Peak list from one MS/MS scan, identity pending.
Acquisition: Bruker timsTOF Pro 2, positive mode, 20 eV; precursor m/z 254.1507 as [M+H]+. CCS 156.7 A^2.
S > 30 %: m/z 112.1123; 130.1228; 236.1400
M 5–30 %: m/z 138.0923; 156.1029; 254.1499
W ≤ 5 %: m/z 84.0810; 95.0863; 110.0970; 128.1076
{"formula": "C12H19N3O3", "smiles": "Cc1nocc1NC(=O)N1CCCCC1C(C)O"}
